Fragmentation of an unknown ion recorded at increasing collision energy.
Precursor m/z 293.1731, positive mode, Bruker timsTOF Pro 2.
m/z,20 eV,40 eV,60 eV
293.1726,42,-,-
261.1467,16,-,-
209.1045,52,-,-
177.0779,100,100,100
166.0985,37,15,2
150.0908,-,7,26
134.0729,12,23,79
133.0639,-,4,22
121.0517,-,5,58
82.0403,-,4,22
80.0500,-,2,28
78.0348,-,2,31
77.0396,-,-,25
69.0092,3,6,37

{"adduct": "[M+H]+", "formula": "C13H20N6O2", "smiles": "COCc1nc2n(n1)CCCC2Nc1nc(C(C)C)no1"}
